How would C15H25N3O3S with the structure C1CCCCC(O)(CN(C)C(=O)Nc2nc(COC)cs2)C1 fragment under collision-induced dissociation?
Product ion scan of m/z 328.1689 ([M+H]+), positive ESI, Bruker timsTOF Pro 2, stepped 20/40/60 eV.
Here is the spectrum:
# tall (over 30%)
138.9966 [C5H3N2OS+]	140.1439 [C9H18N+]	158.1546 [C9H20NO+]	171.0229
# medium (5 to 30%)
310.1591 [C15H24N3O2S+]	278.1330 [C14H20N3OS+]	107.0859 [C8H11+]	109.1016 [C8H13+]	79.0546 [C6H7+]	70.9954	113.0172 [C4H5N2S+]	166.1231 [C10H16NO+]
Collision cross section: 179.6
